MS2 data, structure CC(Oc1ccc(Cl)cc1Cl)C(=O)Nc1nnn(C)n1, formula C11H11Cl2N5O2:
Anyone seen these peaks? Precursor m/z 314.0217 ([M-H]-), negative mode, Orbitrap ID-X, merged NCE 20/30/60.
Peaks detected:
160.956,100%[C6H3Cl2O-]  213.995,16%  124.979,6%  42.009,5%
